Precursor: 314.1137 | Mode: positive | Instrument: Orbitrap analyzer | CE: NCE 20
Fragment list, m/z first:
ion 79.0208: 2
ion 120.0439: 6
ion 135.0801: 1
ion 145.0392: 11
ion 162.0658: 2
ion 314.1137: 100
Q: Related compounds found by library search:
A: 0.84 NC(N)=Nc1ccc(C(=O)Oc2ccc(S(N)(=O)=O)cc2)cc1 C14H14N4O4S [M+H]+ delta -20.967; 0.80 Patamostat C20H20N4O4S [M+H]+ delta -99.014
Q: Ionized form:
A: [M+H]+
Q: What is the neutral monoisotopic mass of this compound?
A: 313.1063
Q: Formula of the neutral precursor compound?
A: C16H15N3O4
Q: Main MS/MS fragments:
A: 145.0392 C8H5N2O+
Q: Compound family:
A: Phenylpropanoids and polyketides / Depsides and depsidones
Q: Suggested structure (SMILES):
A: NC(N)=Nc1ccc(C(=O)Oc2ccc(CC(=O)O)cc2)cc1
